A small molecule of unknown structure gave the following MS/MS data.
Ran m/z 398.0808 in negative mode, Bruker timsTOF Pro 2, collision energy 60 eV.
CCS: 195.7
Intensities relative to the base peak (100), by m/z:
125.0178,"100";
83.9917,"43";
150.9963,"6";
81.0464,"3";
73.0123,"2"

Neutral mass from [M-H]-: 398.0808 + 1.0073 = 399.0881 Da.
Within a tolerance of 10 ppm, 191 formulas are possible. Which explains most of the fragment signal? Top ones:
C11H21N5O7S2 -0.4 ppm, 100%
C19H17N3O5S -2.0 ppm, 100%
C15H13F4N7S -2.1 ppm, 100%
C17H16F3N3O3S +4.1 ppm, 100%
Equal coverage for C17H16F3N3O3S and C11H21N5O7S2 in the MS/MS; the formula we report is C17H16F3N3O3S (+4.1 ppm, RDBE 10).
With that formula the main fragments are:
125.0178 C5H5N2S-, loss of C12H10F3NO3
83.9917 C3H2NS-, loss of C14H13F3N2O3
Best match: O=C(Nc1nc2c(s1)COCC2)NC1(c2cccc(OC(F)(F)F)c2)CC1 [C17H16F3N3O3S]
